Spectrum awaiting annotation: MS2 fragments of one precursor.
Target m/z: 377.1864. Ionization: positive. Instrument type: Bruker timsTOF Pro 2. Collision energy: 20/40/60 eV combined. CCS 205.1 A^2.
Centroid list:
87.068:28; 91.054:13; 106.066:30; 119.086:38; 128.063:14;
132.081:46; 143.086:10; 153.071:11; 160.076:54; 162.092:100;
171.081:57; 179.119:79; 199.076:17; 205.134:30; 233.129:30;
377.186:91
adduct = [M+H]+
formula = C23H24N2O3
smiles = CC(Oc1cccc2ccccc12)C(=O)Nc1ccc(CC(=O)N(C)C)cc1
name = N-{4-[(dimethylcarbamoyl)methyl]phenyl}-2-(naphthalen-1-yloxy)propanamide
